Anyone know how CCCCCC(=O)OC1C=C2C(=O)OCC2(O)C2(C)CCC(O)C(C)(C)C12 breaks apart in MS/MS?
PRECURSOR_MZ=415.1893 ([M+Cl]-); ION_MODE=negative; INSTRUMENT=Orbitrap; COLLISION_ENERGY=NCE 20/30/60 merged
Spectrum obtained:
high (above 30% of base peak) at m/z 415.1866.
mid (5-30%) at m/z 115.0761 [C6H11O2-].
low (below 5%) at m/z 71.0135 [C3H3O2-] 379.1713.
